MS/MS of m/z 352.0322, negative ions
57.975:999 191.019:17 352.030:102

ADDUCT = [M-H]-
FORMULA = C15H15NO5S2
RDBE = 9
SMILES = c1(OCC(=O)OCC)ccc(C=C2SC(=S)NC2=O)cc1OC
NAME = IMR-1
INSTRUMENT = Orbitrap ID-X
COLLISION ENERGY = NCE 15
